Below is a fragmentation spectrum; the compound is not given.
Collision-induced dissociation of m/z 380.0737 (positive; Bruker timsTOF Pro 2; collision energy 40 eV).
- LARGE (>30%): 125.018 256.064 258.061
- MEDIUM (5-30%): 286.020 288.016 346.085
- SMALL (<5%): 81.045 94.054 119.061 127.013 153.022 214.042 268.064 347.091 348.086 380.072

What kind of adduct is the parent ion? [M+H]+. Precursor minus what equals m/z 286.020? C5H6N2. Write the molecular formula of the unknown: C19H14ClN5S. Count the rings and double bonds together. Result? 15. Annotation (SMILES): Clc1ccc(-c2nnc(SCc3ncccn3)n2-c2ccccc2)cc1.
